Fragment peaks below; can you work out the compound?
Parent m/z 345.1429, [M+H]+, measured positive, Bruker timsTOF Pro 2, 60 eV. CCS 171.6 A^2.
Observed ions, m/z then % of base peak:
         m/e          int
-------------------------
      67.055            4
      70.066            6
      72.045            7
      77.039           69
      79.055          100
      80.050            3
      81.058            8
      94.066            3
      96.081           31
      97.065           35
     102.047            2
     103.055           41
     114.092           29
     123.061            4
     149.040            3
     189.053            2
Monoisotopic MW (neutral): 344.1348
Precursor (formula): C16H20F3N2O3+
Formula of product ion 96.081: C6H10N+
Seeing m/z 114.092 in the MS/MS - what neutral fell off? C10H8F3NO2
Deduce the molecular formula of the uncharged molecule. C16H19F3N2O3
Functional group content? urea; benzene ring; trifluoromethyl
Compound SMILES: O=C(NCCc1ccccc1OC(F)(F)F)NC1CC2CCC1O2
